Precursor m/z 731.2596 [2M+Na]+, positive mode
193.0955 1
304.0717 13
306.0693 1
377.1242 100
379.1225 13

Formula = C17H23ClN2O4
Smiles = CNC(=O)CC1(O)CCCN(C(=O)CCOc2ccc(Cl)cc2)C1
Instrument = Bruker timsTOF Pro 2
Collision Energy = 60 eV
Ccs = 248.1
